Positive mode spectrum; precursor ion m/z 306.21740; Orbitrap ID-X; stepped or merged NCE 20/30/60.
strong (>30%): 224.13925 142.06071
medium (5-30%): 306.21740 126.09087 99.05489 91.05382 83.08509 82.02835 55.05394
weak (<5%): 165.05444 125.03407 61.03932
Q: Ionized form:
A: [M+H]+
Q: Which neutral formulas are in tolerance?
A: C17H27N3O2 (-0.7 ppm), C12H28ClN7 (+2.1 ppm), C10H27N9S (-2.9 ppm), C14H28FN3O3 (-4.4 ppm); 5 CHNOPSFCl formulas within 5 ppm
Q: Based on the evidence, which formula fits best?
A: C17H27N3O2
Q: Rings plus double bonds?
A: 6
Q: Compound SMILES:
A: CNc1cc(=O)n(C2CCCCC2)c(=O)n1C1CCCCC1
